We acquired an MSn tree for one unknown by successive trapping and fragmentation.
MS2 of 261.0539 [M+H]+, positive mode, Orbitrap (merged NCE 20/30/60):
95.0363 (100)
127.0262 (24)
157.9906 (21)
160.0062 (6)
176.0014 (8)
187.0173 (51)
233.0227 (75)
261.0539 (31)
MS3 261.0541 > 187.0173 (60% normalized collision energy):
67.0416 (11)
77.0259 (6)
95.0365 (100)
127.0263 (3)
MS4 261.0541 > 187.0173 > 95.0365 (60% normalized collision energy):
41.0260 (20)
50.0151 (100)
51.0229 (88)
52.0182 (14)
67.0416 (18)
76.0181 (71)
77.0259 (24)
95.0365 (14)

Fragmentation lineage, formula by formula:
C9H13N2O5S+ -(C3H6O2)-> C6H7N2O3S+ -(CH2NO2S)-> C5H5NO+
1. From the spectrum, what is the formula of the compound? C9H12N2O5S
2. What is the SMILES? CCOc1ccc(S(=O)(=O)NCC(=O)O)cn1
